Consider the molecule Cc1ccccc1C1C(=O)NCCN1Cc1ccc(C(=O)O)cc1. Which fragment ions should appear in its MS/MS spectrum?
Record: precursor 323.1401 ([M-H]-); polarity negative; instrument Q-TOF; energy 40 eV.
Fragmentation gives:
MAJOR (over 30%):
91.0552; 135.0459; 279.1506
MODERATE (5 to 30%):
90.0477; 97.0401; 118.0664; 130.0414; 187.0888
MINOR (up to 5%):
105.0705; 131.0508; 175.0879; 189.1037
